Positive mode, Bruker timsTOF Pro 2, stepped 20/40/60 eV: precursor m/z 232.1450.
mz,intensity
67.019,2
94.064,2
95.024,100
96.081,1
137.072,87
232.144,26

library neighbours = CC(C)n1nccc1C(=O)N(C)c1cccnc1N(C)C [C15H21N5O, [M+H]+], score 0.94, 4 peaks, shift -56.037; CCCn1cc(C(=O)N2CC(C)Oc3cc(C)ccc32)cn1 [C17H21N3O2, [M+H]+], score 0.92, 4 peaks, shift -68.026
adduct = [M+H-H2O]+
neutral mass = 249.1477
formula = C13H19N3O2
fragments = 137.072 C7H9N2O+; 95.024 C4H3N2O+
smiles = CC(C)n1ccc(C(=O)N2CC(O)C3(CC3)C2)n1
